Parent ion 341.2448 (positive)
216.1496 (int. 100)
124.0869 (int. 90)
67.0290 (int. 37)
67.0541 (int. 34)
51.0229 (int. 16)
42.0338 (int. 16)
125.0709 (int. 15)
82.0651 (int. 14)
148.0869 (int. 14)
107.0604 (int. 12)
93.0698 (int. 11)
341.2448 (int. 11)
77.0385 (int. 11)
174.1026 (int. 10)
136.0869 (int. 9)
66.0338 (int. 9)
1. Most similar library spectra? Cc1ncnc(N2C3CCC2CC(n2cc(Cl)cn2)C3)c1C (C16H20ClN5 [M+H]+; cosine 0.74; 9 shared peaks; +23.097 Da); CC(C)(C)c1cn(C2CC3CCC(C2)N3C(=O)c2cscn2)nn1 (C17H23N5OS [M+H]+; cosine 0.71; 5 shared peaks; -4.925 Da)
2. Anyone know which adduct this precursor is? [M+H]+
3. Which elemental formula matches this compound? C19H28N6
4. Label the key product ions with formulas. 216.1496 C13H18N3+; 124.0869 C6H10N3+; 82.0651 C5H8N+; 67.0541 C5H7+; 51.0229 C4H3+
5. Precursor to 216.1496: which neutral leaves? C6H11N3
6. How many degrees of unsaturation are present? 9
7. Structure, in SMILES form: Cc1cc(C)nc(N2C3CCC2CC(n2cc(C(C)(C)C)nn2)C3)n1
8. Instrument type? Orbitrap ID-X, MSn scans merged into one pseudo-MS2
9. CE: NCE 20/30/40/60 merged
